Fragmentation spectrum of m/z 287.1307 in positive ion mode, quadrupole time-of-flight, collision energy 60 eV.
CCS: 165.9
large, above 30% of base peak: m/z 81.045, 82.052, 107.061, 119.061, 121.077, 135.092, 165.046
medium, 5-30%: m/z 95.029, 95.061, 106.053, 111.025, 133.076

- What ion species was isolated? [M+H]+
- Proposed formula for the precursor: C15H16FN4O+
- List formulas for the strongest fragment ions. 135.092 C8H11N2+, 121.077 C7H9N2+, 119.061 C7H7N2+
- What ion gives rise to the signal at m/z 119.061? C7H7N2+
- The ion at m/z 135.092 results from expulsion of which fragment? C7H5FN2O
- Which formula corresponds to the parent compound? C15H15FN4O
- Degrees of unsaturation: 10
- What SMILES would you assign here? C(Nc1nc2cc(F)ccc2o1)C1CCc2nccn2C1
- Name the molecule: 5-fluoro-N-({5H,6H,7H,8H-imidazo[1,2-a]pyridin-6-yl}methyl)-1,3-benzoxazol-2-amine
